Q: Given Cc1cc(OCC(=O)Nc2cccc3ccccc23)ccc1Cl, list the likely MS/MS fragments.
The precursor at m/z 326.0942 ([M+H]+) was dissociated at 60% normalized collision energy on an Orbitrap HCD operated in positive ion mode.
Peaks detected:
x = 91.054, intensity = 33, assignment = C7H7+
x = 125.015, intensity = 37, assignment = C7H6Cl+
x = 129.069, intensity = 48, assignment = C10H9+
x = 141.069, intensity = 93
x = 142.077, intensity = 35
x = 153.021, intensity = 20
x = 156.080, intensity = 89, assignment = C11H10N+
x = 167.073, intensity = 18, assignment = C12H9N+
x = 184.075, intensity = 100, assignment = C12H10NO+
